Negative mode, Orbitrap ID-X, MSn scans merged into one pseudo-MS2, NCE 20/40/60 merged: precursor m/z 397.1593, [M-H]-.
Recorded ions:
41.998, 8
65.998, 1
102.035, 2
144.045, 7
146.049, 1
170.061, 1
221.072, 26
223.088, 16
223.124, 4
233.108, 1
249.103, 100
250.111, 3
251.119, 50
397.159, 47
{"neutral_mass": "398.1664", "formula": "C22H26N2O3S", "smiles": "O=C(c1ccccc1)N1CCCc2ccc(NS(=O)(=O)C3CCCCC3)cc21"}
